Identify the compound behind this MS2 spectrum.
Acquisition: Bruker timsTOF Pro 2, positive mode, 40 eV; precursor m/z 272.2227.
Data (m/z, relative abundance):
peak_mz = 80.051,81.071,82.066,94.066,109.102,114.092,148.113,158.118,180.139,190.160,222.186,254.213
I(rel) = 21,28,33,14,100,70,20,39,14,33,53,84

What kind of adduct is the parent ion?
[M+H]+
neutral_monoisotopic_mass:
271.2147
Identify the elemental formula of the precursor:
C15H30NO3+
Identify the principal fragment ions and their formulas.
254.213 C15H28NO2+; 114.092 C6H12NO+; 109.102 C8H13+
What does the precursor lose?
H2O (water) to 254.213
Which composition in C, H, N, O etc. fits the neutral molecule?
C15H29NO3
Equivalents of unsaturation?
2
Please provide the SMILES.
COCC1CC(OC)CN1CC1(O)CCC(C)CC1
